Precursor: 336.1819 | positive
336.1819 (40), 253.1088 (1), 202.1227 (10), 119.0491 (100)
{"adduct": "[M+H]+", "candidate_formulas": "C19H21N5O (0.0 ppm), C11H23ClFN9 (-0.8 ppm), C19H29NS2 (+1.4 ppm); 14 CHNOPSFCl formulas within 5 ppm", "formula": "C19H21N5O", "groups": "amide, benzene ring, piperidine", "smiles": "Cc1ccc(C(=O)N2CCC(Nc3ncnn4cccc34)CC2)cc1", "instrument": "Orbitrap ID-X", "collision_energy": "20% (normalized)"}
